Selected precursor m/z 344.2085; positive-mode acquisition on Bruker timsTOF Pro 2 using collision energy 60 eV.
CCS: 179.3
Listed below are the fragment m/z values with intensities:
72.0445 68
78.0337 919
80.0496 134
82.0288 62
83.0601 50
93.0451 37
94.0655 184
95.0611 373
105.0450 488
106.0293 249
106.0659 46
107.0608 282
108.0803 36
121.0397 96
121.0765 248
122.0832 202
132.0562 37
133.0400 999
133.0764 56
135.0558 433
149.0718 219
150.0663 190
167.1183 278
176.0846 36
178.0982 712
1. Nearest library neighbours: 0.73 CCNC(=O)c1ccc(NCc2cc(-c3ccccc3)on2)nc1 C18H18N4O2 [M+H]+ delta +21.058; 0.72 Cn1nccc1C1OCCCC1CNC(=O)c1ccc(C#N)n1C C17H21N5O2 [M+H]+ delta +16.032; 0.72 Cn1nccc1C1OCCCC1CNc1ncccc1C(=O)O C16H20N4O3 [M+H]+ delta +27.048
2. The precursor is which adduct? [M+H]+
3. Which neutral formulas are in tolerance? C18H25N5O2 (+1.2 ppm), C13H28F3N5S (-1.5 ppm), C14H30FNO7 (+1.7 ppm), C13H25F4N5O (+5.0 ppm), C10H30ClN9S (-6.2 ppm); 28 CHNOPSFCl formulas within 10 ppm
4. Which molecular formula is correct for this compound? C18H25N5O2
5. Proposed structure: CCNC(=O)c1ccc(NCC2CCCOC2c2ccnn2C)nc1
